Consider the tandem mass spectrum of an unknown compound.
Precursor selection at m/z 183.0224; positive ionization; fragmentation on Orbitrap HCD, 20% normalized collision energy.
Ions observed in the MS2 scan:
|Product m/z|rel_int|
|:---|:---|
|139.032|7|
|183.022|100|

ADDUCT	[M+H]+
NEUTRAL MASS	182.0150
PRECURSOR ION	C7H7N2O2S+
FRAGMENTS	139.032 C6H7N2S+
NEUTRAL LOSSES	CO2 (carbon dioxide) to 139.032
FORMULA	C7H6N2O2S
RDBE	6
GROUPS	carboxylic acid, imidazole, thiazole
SMILES	c1sc2ncc(C(=O)O)n2c1C
